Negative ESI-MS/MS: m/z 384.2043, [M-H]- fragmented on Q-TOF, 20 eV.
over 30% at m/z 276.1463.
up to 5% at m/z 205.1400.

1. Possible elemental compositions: C20H27N5O3 (+0.5 ppm), C15H36ClN5S2 (+3.9 ppm), C16H31N7S2 (+8.7 ppm); 52 CHNOPSFCl formulas within 10 ppm
2. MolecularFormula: C20H27N5O3
3. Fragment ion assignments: 276.1463 C13H18N5O2-
4. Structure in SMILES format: CCCC(=O)N1CCC(c2n[nH]c(CNC(=O)OCc3ccccc3)n2)CC1
5. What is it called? benzyl N-{[3-(1-butanoylpiperidin-4-yl)-1H-1,2,4-triazol-5-yl]methyl}carbamate
